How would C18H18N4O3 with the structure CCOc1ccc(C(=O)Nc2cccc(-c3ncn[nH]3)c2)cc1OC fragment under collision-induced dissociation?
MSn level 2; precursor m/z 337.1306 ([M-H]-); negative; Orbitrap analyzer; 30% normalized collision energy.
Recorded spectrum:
strong (>30%): 308.0915 [C16H12N4O3-] 309.0995 [C16H13N4O3-]
medium (5-30%): 109.0291 293.0686 [C15H9N4O3-] 307.0838 [C16H11N4O3-] 322.1069 [C17H14N4O3-] 337.1292 [C18H17N4O3-]
